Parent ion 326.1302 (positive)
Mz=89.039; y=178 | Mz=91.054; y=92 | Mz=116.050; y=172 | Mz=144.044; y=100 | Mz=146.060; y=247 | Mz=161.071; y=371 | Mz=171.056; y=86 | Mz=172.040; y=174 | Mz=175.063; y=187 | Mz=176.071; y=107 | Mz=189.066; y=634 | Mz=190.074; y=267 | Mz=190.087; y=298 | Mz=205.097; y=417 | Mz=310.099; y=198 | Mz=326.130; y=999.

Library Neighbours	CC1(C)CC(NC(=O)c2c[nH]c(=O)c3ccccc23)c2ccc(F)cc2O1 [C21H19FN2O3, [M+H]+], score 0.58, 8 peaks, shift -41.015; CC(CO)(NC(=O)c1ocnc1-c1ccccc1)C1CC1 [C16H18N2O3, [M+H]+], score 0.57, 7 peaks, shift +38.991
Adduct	[M+H]+
Candidate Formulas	C11H21F5NO2P (-0.3 ppm), C9H18F2N7O2P (+0.5 ppm), C18H16FN3O2 (+0.8 ppm), C16H21FNO3P (-4.3 ppm), C8H17F2N9OS (-4.8 ppm); 25 CHNOPSFCl formulas within 5 ppm
Formula	C18H16FN3O2
Smiles	COc1cc2c(cc1OC)-c1[nH]nc(Nc3cccc(F)c3)c1C2
Instrument	Orbitrap ID-X, MSn scans merged into one pseudo-MS2
Collision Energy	NCE 20/40/45/60 merged
